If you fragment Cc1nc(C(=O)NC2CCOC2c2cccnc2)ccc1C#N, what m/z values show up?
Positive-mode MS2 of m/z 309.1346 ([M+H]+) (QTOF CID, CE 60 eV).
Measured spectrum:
mz | Abundance | Ion
--- | --- | ---
78.034 | 12 | C5H4N+
80.050 | 16 | C5H6N+
90.034 | 56 | C6H4N+
91.055 | 9 | 
92.050 | 34 | C6H6N+
93.057 | 16 | C6H7N+
103.055 | 10 | C8H7+
108.045 | 13 | C6H6NO+
117.046 | 100 | C7H5N2+
118.061 | 25 | 
120.081 | 15 | C8H10N+
130.066 | 19 | C9H8N+
